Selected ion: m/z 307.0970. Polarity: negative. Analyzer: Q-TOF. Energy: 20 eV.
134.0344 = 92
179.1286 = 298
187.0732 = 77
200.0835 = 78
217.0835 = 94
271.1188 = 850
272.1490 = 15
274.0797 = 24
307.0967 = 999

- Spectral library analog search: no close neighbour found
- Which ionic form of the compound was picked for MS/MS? [M-H]-
- Which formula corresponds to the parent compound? C14H17ClN4O2
- Fragmentation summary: 271.1188 C14H15N4O2-, 200.0835 C11H10N3O-, 179.1286 C9H15N4-, 134.0344 C6H4N3O-
- Groups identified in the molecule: amide; tertiary amine; piperazine; furan; imidazole; aryl chloride
- SMILES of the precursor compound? CCN1CCN(C(=O)c2ccc(Cl)o2)CC1c1ncc[nH]1
- What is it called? 4-(5-chlorofuran-2-carbonyl)-1-ethyl-2-(1H-imidazol-2-yl)piperazine
